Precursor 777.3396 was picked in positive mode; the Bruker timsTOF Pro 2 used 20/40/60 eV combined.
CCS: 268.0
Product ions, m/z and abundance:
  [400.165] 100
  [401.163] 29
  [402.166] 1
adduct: [2M+Na]+
formula: C22H23N3O3
precursor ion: C44H46N6NaO6+
